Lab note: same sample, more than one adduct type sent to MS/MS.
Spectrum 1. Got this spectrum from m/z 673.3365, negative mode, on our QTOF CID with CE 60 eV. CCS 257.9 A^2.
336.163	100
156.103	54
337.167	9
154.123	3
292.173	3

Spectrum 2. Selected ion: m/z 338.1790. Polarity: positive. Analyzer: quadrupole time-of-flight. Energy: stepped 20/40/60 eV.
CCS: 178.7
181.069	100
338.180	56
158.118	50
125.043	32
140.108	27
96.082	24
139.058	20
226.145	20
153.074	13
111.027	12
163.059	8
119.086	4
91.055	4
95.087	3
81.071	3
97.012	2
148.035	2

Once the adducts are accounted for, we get 337.1719 from 673.3365 as [2M-H]-, 337.1717 from 338.1790 as [M+H]+.
Suggest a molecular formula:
C18H27NO3S
Which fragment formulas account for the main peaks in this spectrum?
from the [2M-H]- precursor, 336.163 C18H26NO3S-, 156.103 C8H14NO2-
Structure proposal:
Cc1cc(CCCC(=O)N2CCCC(CCC(=O)O)C2)c(C)s1
